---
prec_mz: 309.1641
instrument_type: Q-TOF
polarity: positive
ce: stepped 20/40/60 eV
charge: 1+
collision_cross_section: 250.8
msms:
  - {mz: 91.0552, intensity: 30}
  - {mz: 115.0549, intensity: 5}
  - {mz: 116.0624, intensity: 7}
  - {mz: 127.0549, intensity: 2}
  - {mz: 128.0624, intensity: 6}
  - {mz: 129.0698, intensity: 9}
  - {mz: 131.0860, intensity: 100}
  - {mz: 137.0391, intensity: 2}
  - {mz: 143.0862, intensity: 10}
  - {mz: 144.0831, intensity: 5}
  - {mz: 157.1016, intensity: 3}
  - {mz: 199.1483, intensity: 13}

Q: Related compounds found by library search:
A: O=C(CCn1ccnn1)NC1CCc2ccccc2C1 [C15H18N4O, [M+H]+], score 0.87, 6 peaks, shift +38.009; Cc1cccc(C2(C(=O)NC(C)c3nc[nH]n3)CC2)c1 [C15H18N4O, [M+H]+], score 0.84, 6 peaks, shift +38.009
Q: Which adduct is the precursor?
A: [M+H]+
Q: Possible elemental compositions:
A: C11H19F3N6O (-1.4 ppm), C16H24N2O2S (+3.2 ppm), C13H22F2N2O4 (+6.7 ppm), C9H21FN8OS (+8.2 ppm); 27 CHNOPSFCl formulas within 10 ppm
Q: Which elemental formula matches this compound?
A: C16H24N2O2S
Q: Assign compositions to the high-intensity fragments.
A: 131.0860 C10H11+; 129.0698 C10H9+; 91.0552 C7H7+
Q: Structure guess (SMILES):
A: CC(C1CC1)N(C)S(=O)(=O)NC1CCc2ccccc2C1
Q: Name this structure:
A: (1-cyclopropylethyl)(methyl)[(1,2,3,4-tetrahydronaphthalen-2-yl)sulfamoyl]amine
